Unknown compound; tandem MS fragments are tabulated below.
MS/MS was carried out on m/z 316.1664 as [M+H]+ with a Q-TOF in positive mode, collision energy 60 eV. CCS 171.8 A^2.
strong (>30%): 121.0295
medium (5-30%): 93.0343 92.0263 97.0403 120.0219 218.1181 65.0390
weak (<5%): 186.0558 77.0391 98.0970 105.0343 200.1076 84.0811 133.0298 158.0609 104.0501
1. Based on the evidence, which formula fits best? C17H21N3O3
2. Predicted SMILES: C1CC(C)CCN1C(=O)c1ccccc1OCc1noc(C)n1
